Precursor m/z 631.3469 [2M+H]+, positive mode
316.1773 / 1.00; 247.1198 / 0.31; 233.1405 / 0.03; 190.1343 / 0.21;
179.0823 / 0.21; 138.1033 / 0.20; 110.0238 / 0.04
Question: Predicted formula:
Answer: C16H21N5O2
Question: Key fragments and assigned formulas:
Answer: 316.1773 C16H22N5O2+; 190.1343 C11H16N3+; 179.0823 C9H11N2O2+; 138.1033 C7H12N3+; 110.0238 C5H4NO2+
Question: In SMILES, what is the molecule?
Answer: Cc1cc(C(=O)N2CCCC2c2nnc3n2CCCCC3)on1
Question: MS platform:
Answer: Bruker timsTOF Pro 2
Question: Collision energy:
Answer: 60 eV
Question: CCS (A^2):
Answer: 238.6
